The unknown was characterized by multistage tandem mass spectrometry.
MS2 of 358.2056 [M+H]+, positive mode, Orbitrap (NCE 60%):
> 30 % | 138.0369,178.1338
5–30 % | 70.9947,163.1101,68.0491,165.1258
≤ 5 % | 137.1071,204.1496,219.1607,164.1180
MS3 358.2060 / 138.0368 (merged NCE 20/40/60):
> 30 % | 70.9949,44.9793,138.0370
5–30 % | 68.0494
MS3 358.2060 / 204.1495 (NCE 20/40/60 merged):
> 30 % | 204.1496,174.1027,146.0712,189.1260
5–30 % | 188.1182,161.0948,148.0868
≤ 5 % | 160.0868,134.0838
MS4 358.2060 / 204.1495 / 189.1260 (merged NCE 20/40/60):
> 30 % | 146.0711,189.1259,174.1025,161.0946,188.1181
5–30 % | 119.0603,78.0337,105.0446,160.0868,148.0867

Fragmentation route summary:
C19H28N5S+, minus C12H20N4 gives C7H8NS+
C19H28N5S+, minus C7H10N2S gives C12H18N3+, minus CH3 gives C11H15N3+
Formula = C19H27N5S
Smiles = CC(C)(C)c1cc(N2CCN(Cc3csc(C4CC4)n3)CC2)ncn1
